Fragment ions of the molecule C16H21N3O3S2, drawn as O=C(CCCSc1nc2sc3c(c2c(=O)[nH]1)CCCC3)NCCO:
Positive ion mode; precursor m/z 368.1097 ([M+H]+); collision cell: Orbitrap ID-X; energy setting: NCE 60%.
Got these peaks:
42.0336 2 C2H4N+
44.0493 7 C2H6N+
45.0333 3 C2H5O+
60.0440 6 C2H6NO+
62.0597 5 C2H8NO+
68.0490 8 C4H6N+
69.0331 5 C4H5O+
70.0284 43 C3H4NO+
84.0803 3 C5H10N+
86.0596 8 C4H8NO+
88.0389 12 C3H6NO2+
112.0753 28 C6H10NO+
130.0858 100 C6H12NO2+
